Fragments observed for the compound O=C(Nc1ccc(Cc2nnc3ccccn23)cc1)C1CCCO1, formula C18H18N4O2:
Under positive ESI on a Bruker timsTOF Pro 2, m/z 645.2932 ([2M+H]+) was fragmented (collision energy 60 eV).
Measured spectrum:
106.0657 2 C7H8N+
132.0559 25 C7H6N3+
225.1145 17 C13H13N4+
323.1507 100 C18H19N4O2+
